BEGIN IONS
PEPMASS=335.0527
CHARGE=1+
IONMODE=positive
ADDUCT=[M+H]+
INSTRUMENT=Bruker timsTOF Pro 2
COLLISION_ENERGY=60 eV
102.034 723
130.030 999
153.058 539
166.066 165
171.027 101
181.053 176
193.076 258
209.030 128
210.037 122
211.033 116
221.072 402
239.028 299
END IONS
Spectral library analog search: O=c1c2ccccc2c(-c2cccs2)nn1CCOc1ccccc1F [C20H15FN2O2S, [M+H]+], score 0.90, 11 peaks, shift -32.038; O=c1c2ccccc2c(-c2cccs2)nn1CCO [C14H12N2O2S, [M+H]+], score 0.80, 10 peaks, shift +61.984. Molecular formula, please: C15H14N2O3S2. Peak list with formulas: 239.028 C13H7N2OS+, 211.033 C12H7N2S+, 130.030 C8H4NO+. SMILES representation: CS(=O)(=O)CCn1nc(-c2cccs2)c2ccccc2c1=O.
